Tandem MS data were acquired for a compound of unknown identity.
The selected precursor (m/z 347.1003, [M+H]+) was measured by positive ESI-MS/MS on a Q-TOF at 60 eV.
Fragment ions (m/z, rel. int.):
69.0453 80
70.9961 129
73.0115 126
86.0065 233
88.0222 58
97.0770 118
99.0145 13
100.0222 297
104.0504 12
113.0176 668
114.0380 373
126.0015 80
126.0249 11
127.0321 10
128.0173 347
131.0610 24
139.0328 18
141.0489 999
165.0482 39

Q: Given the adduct [M+H]+, what is the neutral mass? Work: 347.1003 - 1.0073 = 346.0930 Da.
Formula: C16H18N4OS2, +2.4 ppm, RDBE 10 (one of 100 candidates at 10 ppm).
Explaining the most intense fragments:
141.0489 C6H9N2S+, loss of C10H10N2OS
126.0015 C5H4NOS+, loss of C11H15N3S
113.0176 C4H5N2S+, loss of C12H14N2OS
100.0222 C4H6NS+, loss of C12H13N3OS
86.0065 C3H4NS+, loss of C13H15N3OS
Structural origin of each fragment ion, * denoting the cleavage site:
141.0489 *Cc1csc(N(*)CC)n1
100.0222 *Cc1csc(*)n1
86.0065 *c1csc(*)n1
Result: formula C16H18N4OS2, SMILES CCN(C(C)=O)c1nc(CSc2nc(C)cc(C)c2C#N)cs1
